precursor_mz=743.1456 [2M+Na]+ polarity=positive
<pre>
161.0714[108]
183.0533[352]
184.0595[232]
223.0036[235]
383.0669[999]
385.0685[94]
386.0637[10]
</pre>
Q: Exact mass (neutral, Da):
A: 360.0780
Q: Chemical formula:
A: C17H16N2O5S
Q: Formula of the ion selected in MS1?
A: C34H32N4NaO10S2+
Q: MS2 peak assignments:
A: 223.0036 C8H8NaO4S+; 183.0533 C9H8N2NaO+; 161.0714 C9H9N2O+
Q: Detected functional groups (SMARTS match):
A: ester, lactam, methoxy, aniline nitrogen, sulfonamide, benzene ring
Q: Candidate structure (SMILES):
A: COC(=O)c1cccc(S(=O)(=O)N2CC(=O)N(C)c3ccccc32)c1
Q: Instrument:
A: Bruker timsTOF Pro 2
Q: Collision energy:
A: 60 eV
Q: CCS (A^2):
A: 251.5
